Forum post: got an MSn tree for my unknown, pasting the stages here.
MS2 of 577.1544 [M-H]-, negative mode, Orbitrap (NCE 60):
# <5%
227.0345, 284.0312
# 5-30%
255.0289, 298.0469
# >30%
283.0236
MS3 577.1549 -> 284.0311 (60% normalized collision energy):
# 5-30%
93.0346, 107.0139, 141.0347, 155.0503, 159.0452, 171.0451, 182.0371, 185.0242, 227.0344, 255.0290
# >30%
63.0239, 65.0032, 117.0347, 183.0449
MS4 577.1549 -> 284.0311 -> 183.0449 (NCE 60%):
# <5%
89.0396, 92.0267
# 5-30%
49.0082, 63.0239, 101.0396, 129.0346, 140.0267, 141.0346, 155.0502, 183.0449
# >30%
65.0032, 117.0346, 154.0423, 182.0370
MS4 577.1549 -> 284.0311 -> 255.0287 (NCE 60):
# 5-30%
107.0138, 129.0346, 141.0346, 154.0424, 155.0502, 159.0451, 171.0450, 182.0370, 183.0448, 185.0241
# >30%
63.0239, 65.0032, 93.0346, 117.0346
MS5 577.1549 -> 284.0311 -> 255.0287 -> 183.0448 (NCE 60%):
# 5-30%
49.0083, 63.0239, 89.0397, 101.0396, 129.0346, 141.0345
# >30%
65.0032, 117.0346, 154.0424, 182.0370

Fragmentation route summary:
C27H29O14- -(C12H21O8)-> C15H8O6- -(CHO)-> C14H7O5-
{"formula": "C27H30O14", "smiles": "C1(O)C(C)OC(OC2C(Oc3c(-c4ccc(O)cc4)oc4cc(OC)cc(O)c4c3=O)OC(CO)C2O)C(O)C1O"}
